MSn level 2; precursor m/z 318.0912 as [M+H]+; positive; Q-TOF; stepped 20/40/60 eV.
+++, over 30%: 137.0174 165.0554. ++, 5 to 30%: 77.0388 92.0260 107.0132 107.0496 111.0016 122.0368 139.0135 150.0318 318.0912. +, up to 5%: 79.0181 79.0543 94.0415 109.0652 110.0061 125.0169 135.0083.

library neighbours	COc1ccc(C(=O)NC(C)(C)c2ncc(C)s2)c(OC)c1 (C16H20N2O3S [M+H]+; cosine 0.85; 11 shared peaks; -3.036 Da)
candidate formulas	C15H15N3O3S (+1.6 ppm), C14H17ClFNO4 (+2.9 ppm), C7H14ClF2N7O3 (+7.7 ppm), C11H21ClFNO4S (-7.8 ppm), C12H17Cl2N5O (+9.2 ppm); 59 CHNOPSFCl formulas within 10 ppm
formula	C15H15N3O3S
diagnostic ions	77.0388 = phenyl
smiles	c1cc(OC)cc(C(=O)NCc2cn3ccsc3n2)c1OC
